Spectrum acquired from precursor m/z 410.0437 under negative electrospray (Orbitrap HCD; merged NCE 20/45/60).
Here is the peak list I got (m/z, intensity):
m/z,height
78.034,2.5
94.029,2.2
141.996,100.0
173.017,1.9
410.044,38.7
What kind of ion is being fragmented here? [M-H]-
Monoisotopic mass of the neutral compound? 411.0511
Formula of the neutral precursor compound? C20H14FN3O2S2
Which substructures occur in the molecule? aniline nitrogen, sulfonamide, benzene ring, pyridine, thiazole, aryl fluoride
Top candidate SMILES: O=S(=O)(Nc1ccccc1-c1csc(-c2ccccc2F)n1)c1cccnc1
